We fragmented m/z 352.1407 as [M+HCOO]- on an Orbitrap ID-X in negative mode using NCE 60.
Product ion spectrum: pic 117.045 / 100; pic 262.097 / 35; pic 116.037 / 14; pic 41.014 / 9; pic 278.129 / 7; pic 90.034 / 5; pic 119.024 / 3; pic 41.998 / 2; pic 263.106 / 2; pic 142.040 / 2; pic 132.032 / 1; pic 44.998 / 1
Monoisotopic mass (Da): 307.1433
Calculated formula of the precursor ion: C18H18N5O3-
Label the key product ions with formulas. 90.034 C6H4N-
Any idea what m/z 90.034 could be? C6H4N-
Which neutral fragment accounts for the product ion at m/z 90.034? C12H14N4O3
Which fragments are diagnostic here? 41.998 = cyanate
Formula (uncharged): C17H17N5O
RDBE: 12
Functional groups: amide; benzene ring
Annotated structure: CC(C)c1ccc(NC(=O)c2cccc(-n3cnnn3)c2)cc1
